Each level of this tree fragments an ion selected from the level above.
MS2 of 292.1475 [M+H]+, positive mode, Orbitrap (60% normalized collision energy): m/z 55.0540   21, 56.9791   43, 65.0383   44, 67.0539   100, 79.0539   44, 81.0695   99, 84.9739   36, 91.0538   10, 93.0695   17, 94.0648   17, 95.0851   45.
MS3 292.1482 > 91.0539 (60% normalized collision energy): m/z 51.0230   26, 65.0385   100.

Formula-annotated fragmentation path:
C15H22N3OS+ -(C8H15N3OS)-> C7H7+
Assigned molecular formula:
C15H21N3OS
Can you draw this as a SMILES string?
O=C(c1csnn1)N(CCC1CC2CCC1C2)C1CC1
